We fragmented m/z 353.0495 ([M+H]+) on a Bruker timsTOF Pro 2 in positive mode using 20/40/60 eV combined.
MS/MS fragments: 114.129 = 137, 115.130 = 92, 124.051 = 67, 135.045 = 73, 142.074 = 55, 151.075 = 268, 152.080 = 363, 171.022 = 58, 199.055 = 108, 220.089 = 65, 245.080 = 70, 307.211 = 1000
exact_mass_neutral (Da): 352.0415
What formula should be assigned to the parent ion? C13H19Cl2N2O3S+
What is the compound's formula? C13H18Cl2N2O3S
Total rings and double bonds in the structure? 5
Functional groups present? amide; sulfonamide; benzene ring; aryl chloride
Translate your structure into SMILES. Clc1cc(Cl)cc(CS(=O)(=O)N(CCCC)CC(N)=O)c1
